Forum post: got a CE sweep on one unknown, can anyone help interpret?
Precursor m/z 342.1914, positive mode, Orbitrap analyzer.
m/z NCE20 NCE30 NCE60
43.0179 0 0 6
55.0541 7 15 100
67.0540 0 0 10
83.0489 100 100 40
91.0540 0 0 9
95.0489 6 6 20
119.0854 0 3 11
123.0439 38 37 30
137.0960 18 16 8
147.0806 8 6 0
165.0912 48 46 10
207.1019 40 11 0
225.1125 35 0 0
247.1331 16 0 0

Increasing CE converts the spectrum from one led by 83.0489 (C5H7O+) to one led by 55.0541 (C4H7+).
- So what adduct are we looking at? [M+NH4]+
- Annotated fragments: 247.1331 C15H19O3+; 225.1125 C12H17O4+; 207.1019 C12H15O3+; 165.0912 C10H13O2+; 137.0960 C9H13O+; 123.0439 C7H7O2+; 119.0854 C9H11+; 95.0489 C6H7O+
- Anyone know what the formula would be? C17H24O6
- Class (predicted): Lipids and lipid-like molecules > Prenol lipids > Monoterpenoids
- Suggested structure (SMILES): CC=C(C)C(=O)OC1C=C(CO)C(=O)C(OC(C)=O)C1C(C)C
